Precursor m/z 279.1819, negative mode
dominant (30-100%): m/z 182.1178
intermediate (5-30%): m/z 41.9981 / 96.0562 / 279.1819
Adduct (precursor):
[M-H]-
Theoretical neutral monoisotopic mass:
280.1899
Formula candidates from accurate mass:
C9H25ClN8 (+0.4 ppm), C13H28O6 (+2.1 ppm), C14H24N4O2 (-2.7 ppm)
Elemental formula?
C14H24N4O2
Formula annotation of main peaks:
182.1178 C10H16NO2-, 96.0562 C4H6N3-, 41.9981 CNO-
Anyone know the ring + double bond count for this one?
5
Which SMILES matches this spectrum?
Cn1nccc1NC(=O)NC(C)(CO)C1CCCCC1
Name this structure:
1-(2-cyclohexyl-1-hydroxypropan-2-yl)-3-(1-methyl-1H-pyrazol-5-yl)urea
Which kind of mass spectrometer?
Orbitrap ID-X
Energy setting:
NCE 20
